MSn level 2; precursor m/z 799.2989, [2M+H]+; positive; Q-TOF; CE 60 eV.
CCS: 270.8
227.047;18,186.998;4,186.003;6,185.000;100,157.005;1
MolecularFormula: C19H26ClNO6
Note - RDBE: 7
2D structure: COc1cc(C(=O)N(CCC(=O)O)C2CCOCC2)cc(Cl)c1OC(C)C
